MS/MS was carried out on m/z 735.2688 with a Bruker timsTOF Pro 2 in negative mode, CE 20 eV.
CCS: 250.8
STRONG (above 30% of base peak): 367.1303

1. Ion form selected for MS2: [2M-H]-
2. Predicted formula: C17H21FN2O6
